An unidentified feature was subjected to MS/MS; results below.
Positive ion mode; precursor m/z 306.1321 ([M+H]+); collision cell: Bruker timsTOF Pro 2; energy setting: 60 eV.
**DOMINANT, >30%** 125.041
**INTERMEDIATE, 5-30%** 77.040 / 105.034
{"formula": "C14H18F3NO3", "smiles": "c1(F)cc(CNCC2CCC(CO)O2)ccc1OC(F)F"}
